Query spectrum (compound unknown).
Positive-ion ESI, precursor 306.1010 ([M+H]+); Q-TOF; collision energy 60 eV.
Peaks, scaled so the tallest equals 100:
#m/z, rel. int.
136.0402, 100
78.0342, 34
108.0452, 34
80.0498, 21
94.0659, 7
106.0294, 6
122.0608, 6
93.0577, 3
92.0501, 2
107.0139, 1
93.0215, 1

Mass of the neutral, [M+H]+ basis: 306.1010 - 1.0073 = 305.0937 Da
Formula: C15H16ClN3O2, +2.0 ppm, RDBE 9 (one of 50 candidates at 10 ppm).
MS2 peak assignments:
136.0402 C7H6NO2+, loss of C8H11ClN2
108.0452 C6H6NO+, loss of C9H11ClN2O
106.0294 C6H4NO+, loss of C9H13ClN2O
94.0659 C6H8N+, loss of C9H9ClN2O2
80.0498 C5H6N+, loss of C10H11ClN2O2
78.0342 C5H4N+, loss of C10H13ClN2O2
The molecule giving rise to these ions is CN(C)c1ccc(Cl)cc1NC(=O)c1cccn(C)c1=O (C15H16ClN3O2).
